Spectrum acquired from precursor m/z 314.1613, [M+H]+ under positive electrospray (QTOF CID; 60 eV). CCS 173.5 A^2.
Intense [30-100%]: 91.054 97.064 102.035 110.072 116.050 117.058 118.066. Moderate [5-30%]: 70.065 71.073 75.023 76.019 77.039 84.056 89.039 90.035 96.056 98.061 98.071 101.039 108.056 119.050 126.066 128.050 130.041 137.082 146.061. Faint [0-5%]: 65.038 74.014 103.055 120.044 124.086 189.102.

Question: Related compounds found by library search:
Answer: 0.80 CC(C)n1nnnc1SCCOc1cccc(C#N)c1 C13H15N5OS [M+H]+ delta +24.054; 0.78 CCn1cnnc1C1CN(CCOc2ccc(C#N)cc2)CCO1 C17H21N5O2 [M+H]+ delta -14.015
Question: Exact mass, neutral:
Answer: 313.1539
Question: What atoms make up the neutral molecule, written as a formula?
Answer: C16H19N5O2
Question: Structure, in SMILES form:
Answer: c1(C#N)cccc(OCCN2CCOC(c3nc(C)n[nH]3)C2)c1
